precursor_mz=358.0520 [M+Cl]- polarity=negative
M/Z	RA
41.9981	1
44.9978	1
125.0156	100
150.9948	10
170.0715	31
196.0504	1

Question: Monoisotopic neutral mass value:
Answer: 323.0825
Question: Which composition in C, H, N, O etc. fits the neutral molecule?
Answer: C18H14ClN3O
Question: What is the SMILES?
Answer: O=C(Cc1ccc(Cl)cc1)Nc1cnc(-c2ccccc2)nc1
Question: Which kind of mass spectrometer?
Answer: Orbitrap ID-X
Question: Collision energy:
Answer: 60% (normalized)
